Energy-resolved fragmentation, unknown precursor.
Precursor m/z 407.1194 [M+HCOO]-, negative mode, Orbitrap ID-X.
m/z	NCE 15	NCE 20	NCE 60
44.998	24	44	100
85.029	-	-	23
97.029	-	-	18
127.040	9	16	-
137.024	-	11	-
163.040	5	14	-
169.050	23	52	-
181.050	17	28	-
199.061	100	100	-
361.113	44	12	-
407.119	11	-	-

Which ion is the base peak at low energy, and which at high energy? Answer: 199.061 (C9H11O5-) and 44.998 (CHO2-), respectively.
Fragments	361.113 C15H21O10-, 199.061 C9H11O5-, 181.050 C9H9O4-, 169.050 C8H9O4-, 163.040 C9H7O3-, 137.024 C7H5O3-, 127.040 C6H7O3-, 97.029 C5H5O2-
Formula	C15H22O10
Class	Organic oxygen compounds > Organooxygen compounds > Carbohydrates and carbohydrate conjugates
Smiles	OCC1OC(OC2OC=CC3C(O)C4OC4(CO)C23)C(O)C(O)C1O
Name	Catalpol
